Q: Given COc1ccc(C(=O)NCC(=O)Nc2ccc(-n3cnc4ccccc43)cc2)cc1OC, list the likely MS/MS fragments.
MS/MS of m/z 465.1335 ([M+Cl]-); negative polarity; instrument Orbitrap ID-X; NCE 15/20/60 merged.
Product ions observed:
over 30%: 208.088 [C13H10N3-], 429.157 [C24H21N4O4-]
5 to 30%: 123.009, 150.032, 178.051 [C9H8NO3-], 190.015, 205.038, 220.061 [C11H10NO4-]
up to 5%: 181.077, 207.080, 465.134
